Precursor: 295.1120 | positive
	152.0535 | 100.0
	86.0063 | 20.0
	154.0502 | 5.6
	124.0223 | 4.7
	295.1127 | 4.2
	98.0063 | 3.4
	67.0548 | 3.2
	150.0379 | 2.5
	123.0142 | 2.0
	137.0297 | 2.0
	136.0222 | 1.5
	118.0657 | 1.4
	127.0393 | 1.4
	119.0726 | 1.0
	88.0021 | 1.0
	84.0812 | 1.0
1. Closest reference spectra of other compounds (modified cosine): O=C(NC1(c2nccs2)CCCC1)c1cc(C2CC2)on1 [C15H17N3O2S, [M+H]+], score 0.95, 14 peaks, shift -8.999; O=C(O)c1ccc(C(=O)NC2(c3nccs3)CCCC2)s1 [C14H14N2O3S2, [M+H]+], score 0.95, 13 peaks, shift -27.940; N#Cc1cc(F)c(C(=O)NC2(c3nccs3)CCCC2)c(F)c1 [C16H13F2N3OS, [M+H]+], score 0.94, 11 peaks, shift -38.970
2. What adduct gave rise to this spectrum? [M+H]+
3. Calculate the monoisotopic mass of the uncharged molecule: 294.1038
4. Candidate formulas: C11H16F6O2 (-2.5 ppm), C8H17F3N2O6 (+2.9 ppm), C14H18N2O3S (+3.1 ppm), C13H21Cl2FN2 (-6.3 ppm), C14H21ClF2S (+9.1 ppm); 38 CHNOPSFCl formulas within 10 ppm
5. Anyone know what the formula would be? C14H18N2O3S
6. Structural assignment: C1(C(=O)OC)CC1C(=O)NC1(c2nccs2)CCCC1
7. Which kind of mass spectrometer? Bruker timsTOF Pro 2
8. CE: 20/40/60 eV combined
9. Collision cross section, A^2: 169.9
